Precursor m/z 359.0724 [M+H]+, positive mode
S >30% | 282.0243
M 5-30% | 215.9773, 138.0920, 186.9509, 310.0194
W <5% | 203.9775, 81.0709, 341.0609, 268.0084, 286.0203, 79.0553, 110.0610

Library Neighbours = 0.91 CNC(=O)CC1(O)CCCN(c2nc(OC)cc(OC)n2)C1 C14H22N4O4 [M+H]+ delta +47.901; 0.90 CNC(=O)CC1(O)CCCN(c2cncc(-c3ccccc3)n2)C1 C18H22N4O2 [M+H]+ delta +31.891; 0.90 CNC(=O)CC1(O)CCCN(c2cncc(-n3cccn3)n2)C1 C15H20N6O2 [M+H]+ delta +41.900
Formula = C13H19BrN4O3
Precursor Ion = C13H20BrN4O3+
Smiles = CNC(=O)CC1(O)CCCN(c2ncc(Br)c(OC)n2)C1
Instrument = Bruker timsTOF Pro 2
Collision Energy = 40 eV
Ccs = 171.1
